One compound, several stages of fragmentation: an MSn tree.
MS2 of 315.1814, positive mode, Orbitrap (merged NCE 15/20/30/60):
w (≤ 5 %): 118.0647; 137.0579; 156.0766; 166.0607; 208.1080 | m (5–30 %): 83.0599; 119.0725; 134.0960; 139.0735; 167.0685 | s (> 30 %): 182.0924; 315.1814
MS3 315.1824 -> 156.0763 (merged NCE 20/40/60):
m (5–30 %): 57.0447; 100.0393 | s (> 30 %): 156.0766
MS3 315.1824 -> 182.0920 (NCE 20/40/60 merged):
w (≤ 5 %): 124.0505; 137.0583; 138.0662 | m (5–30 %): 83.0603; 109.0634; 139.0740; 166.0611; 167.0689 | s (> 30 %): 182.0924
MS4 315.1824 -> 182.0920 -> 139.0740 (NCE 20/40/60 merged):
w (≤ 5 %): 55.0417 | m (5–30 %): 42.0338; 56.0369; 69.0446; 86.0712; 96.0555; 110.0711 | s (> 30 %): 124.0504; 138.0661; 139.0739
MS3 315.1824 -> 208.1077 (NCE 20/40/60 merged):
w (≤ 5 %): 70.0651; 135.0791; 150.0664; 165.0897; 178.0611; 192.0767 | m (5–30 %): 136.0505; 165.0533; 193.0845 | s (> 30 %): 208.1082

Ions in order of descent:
C17H23N4O2+ -(C11H13N)-> C6H10N3O2+
C17H23N4O2+ -(C9H11N)-> C8H12N3O2+ -(C2H3O)-> C6H9N3O+
C17H23N4O2+ -(C7H9N)-> C10H14N3O2+
{"adduct": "[M+H]+", "formula": "C17H22N4O2", "smiles": "COc1cc(OC)nc(N2CCN(c3cccc(C)c3)CC2)n1"}
